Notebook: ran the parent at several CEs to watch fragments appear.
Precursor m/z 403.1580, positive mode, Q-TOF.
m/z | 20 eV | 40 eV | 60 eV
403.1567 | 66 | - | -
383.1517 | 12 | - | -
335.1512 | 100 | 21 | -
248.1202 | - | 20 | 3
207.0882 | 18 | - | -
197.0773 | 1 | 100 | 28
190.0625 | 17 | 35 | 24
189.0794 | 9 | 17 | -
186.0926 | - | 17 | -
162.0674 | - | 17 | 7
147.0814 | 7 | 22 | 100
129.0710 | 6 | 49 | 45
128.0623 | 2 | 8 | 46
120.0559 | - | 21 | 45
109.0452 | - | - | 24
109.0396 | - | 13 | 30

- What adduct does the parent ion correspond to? [M+H]+
- Deduce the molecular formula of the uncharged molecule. C20H20F2N4O3
- Elucidated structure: Cc1oc(-c2cnn(C)c2)nc1C(=O)NC1CCCc2cc(OC(F)F)ccc21
